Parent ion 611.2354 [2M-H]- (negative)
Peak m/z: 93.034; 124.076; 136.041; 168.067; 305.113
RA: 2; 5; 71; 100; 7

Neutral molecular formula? C15H18N2O5
Major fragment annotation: 305.113 C15H17N2O5-; 168.067 C8H10NO3-; 136.041 C7H6NO2-; 124.076 C7H10NO-
Which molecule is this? (2R)-1-[3-(4-carbamoylphenoxy)propanoyl]pyrrolidine-2-carboxylic acid
Predicted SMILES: NC(=O)c1ccc(OCCC(=O)N2CCCC2C(=O)O)cc1
Instrument: Bruker timsTOF Pro 2
Energy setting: 40 eV
Collision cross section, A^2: 248.1
